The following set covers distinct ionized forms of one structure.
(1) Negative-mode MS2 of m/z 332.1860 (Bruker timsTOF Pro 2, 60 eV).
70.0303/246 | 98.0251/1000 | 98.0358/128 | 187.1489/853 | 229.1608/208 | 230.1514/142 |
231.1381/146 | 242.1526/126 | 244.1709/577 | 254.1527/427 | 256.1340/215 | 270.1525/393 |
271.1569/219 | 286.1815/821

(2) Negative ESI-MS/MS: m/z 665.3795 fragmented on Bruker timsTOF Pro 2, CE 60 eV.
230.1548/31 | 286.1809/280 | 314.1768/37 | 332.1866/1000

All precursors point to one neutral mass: 333.1933 from 332.1860 as [M-H]-, 333.1934 from 665.3795 as [2M-H]-.
1. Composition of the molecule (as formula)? C19H27NO4
2. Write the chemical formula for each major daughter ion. from the [M-H]- precursor, 286.1815 C18H24NO2-, 270.1525 C17H20NO2-, 244.1709 C16H22NO-, 187.1489 C14H19-, 98.0251 C4H4NO2-
3. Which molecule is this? 2-hydroxy-2-methyl-3-[(5,5,8,8-tetramethyl-5,6,7,8-tetrahydronaphthalen-2-yl)formamido]propanoic acid
4. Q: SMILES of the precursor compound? CC(O)(CNC(=O)c1ccc2c(c1)C(C)(C)CCC2(C)C)C(=O)O
